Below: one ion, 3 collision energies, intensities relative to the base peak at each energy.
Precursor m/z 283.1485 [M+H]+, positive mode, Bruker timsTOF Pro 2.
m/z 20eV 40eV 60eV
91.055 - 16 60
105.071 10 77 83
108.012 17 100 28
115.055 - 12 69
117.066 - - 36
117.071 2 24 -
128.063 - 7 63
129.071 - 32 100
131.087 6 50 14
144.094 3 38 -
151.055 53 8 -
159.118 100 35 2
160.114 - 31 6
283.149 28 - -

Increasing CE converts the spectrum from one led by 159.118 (C12H15+) to one led by 129.071 (C10H9+).
Fragments: 160.114 C11H14N+, 159.118 C12H15+, 144.094 C11H12+, 131.087 C10H11+, 129.071 C10H9+, 128.063 C10H8+, 117.071 C9H9+, 115.055 C9H7+
Formula: C14H22N2O2S
Smiles: Cc1ccccc1C1CC(C)N(S(=O)(=O)N(C)C)C1
Name: N,N,2-trimethyl-4-(2-methylphenyl)pyrrolidine-1-sulfonamide
